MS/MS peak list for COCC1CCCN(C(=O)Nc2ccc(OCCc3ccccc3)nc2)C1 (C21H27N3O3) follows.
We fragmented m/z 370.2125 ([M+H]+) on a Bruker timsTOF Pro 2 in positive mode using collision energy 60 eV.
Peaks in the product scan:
77.039;23 "C6H5+"
79.055;21 "C6H7+"
98.097;3 "C6H12N+"
103.055;24 "C8H7+"
105.071;100 "C8H9+"
119.025;14 "C6H3N2O+"
137.035;24 "C6H5N2O2+"
CCS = 191.5
